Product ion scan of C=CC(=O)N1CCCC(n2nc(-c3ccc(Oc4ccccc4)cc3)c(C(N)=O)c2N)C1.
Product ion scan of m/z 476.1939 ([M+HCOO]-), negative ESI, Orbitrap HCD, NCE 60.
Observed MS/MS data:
S [over 30%]: m/z 250.097,293.103
M [5 to 30%]: m/z 41.998,44.998,70.029,173.059,275.093,276.077
W [up to 5%]: m/z 198.055,273.076,294.087,315.075,330.099
